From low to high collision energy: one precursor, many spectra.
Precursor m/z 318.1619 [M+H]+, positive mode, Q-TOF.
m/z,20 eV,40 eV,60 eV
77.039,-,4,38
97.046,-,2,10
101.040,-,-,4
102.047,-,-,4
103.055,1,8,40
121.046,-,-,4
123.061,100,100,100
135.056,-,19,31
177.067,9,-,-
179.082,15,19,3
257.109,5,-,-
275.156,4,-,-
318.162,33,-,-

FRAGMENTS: 179.082 C9H11N2O2+; 123.061 C8H8F+; 97.046 C6H6F+
FORMULA: C17H20FN3O2
SMILES: C(=O)(NCc1cc(C)ccc1F)c1n[nH]c2c1CC(C)OC2C
